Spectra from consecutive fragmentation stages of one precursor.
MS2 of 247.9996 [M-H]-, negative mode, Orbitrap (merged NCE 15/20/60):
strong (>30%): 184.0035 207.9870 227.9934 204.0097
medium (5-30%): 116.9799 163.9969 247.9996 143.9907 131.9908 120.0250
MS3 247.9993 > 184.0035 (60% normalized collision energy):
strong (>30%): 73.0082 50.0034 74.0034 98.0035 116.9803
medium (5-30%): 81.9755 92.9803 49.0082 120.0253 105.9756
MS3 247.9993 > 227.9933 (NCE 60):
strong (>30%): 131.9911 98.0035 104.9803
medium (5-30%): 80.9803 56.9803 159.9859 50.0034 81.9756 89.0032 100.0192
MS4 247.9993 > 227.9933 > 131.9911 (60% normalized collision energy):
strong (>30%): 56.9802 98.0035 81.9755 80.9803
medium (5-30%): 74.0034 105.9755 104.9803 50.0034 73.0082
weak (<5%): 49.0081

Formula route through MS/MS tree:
C9H5F3NO2S- -(CHFO2)-> C8H4F2NS-
C9H5F3NO2S- -(FH)-> C9H4F2NO2S- -(C2H2F2O2)-> C7H2NS-
Best-fit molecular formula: C9H6F3NO2S
Which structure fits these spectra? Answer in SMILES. O=C(O)c1cc2sccc2n1CC(F)(F)F
